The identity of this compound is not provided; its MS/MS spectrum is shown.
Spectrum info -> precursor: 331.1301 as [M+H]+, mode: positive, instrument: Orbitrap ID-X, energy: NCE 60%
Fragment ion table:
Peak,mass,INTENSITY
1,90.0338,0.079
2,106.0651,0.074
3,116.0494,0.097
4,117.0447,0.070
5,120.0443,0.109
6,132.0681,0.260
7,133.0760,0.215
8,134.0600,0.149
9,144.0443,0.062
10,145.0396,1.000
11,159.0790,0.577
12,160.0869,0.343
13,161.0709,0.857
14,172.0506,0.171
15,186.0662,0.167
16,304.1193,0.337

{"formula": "C18H14N6O", "smiles": "c1(C(=O)Nc2ccc(-n3ccnc3)cc2)ccc(-n2cnnc2)cc1"}
